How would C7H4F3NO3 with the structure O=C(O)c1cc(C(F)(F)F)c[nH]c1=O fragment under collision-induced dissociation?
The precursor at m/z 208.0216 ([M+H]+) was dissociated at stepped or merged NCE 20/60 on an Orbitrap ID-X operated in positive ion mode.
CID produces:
57.0133 52
64.0180 28
107.0101 212
114.0148 27
114.9988 21
132.0254 235
134.0211 136
142.0098 28
162.0160 21
180.0268 119
208.0216 999
